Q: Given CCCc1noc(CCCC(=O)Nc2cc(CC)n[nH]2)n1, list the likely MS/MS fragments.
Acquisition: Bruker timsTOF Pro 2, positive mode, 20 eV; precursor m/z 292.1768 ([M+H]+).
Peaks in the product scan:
# s (>30%)
112.087, 139.051, 181.098
# m (5-30%)
85.076, 86.060, 292.177
# w (<5%)
96.044, 111.056, 139.087, 153.103, 274.167
CCS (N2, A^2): 171.8
